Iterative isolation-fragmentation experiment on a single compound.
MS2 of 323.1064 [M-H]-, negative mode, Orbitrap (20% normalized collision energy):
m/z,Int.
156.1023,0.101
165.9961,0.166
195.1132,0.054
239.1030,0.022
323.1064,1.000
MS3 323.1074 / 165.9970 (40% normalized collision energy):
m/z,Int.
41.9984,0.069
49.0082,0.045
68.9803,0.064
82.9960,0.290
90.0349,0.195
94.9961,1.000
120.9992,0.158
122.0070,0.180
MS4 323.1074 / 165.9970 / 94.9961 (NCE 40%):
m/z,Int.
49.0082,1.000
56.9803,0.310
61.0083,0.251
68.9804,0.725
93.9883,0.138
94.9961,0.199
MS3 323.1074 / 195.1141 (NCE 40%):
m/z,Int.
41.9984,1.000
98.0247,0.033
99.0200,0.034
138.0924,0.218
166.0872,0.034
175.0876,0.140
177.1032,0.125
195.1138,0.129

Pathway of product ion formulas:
C15H19N2O4S-, minus C8H15NO2 gives C7H4NO2S-, minus C2HNO2 gives C5H3S-
C15H19N2O4S-, minus C5H4O2S gives C10H15N2O2-
Chemical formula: C15H20N2O4S
Give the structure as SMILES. O=C(O)CCC1CCCN(C(=O)CNC(=O)c2cccs2)C1
